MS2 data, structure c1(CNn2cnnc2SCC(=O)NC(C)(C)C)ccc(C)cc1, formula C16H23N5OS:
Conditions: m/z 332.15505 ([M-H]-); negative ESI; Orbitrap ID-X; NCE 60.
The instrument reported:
219.07036	3 "C10H11N4S-"
213.08073	3 "C8H13N4OS-"
144.04800	16 "C6H10NOS-"
139.99158	39 "C4H2N3OS-"
116.05320	5 "C5H10NS-"
114.01287	5 "C3H4N3S-"
113.99983	27 "C2H2N4S-"
112.98092	3
111.99680	28 "C3H2N3S-"
110.98945	2 "C3HN3S-"
99.99681	59 "C2H2N3S-"
98.98898	100 "C2HN3S-"
68.02472	4 "C2H2N3-"
60.97472	18
57.97506	19 "CNS-"
41.01398	3
